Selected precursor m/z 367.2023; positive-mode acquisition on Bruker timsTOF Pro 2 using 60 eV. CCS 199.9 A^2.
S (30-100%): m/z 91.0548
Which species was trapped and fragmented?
[M+H]+
exact_mass_neutral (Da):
366.1943
Molecular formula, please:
C22H26N2O3
Identify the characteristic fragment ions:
91.0548 = benzyl/tropylium
RDBE:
11
functional_groups:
amide, benzene ring, pyridine, piperidine
Structural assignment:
c1ccc(COc2ccc(C(=O)N3CCC(C4CCCO4)CC3)cn2)cc1
Compound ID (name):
2-(benzyloxy)-5-[4-(oxolan-2-yl)piperidine-1-carbonyl]pyridine
